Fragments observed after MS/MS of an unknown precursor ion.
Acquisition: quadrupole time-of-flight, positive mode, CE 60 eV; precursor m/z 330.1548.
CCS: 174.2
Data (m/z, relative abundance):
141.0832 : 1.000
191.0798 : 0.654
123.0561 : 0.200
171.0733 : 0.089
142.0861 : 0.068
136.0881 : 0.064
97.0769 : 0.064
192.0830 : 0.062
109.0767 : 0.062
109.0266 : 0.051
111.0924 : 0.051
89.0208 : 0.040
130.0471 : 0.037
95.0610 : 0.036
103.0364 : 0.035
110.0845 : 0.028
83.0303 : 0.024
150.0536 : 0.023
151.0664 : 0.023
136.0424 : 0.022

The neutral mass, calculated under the [M+H]+ assumption, is 330.1548 - 1.0073 = 329.1475 Da.
Elemental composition C14H18F3N5O (+3.6 ppm, RDBE 7), picked from 39 formulas within 10 ppm.
My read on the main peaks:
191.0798 C8H10F3N2+, loss of C6H9N3O
171.0733 C8H9F2N2+, loss of C6H10FN3O
123.0561 C6H7N2O+, loss of C8H12F3N3
111.0924 C6H11N2+, loss of C8H8F3N3O
97.0769 C5H9N2+, loss of C9H10F3N3O
Best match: 1,4-dimethyl-N-[2,2,2-trifluoro-1-(1,3,5-trimethyl-1H-pyrazol-4-yl)ethyl]-1H-pyrazole-5-carboxamide (C14H18F3N5O), SMILES Cc1cnn(C)c1C(=O)NC(c1c(C)nn(C)c1C)C(F)(F)F
